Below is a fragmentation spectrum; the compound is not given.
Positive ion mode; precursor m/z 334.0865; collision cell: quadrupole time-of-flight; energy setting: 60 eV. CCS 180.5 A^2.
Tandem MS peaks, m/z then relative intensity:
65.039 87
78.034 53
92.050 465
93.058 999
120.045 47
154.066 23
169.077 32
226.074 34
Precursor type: [M+H]+. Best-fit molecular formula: C15H15N3O4S. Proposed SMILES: CN(C)S(=O)(=O)c1ccc2c(c1)oc(=O)n2Cc1ccccn1.
